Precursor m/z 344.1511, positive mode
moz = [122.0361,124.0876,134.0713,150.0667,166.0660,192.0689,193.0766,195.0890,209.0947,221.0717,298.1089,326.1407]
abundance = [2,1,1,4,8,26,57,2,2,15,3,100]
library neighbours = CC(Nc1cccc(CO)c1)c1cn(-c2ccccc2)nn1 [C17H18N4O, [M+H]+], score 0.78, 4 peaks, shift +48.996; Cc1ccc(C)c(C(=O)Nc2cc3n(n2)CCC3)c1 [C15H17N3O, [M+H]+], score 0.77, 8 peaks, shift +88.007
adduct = [M+H]+
formula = C20H17N5O
precursor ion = C20H18N5O+
fragments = 326.1407 C20H16N5+, 221.0717 C14H9N2O+, 193.0766 C13H9N2+, 192.0689 C13H8N2+, 166.0660 C12H8N+
smiles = N#Cc1ccc(Nc2cccc(C(=O)Nc3cc4n(n3)CCC4)c2)cc1
name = 3-[(4-cyanophenyl)amino]-N-{4H,5H,6H-pyrrolo[1,2-b]pyrazol-2-yl}benzamide
instrument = Bruker timsTOF Pro 2
collision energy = 40 eV
ccs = 195.5
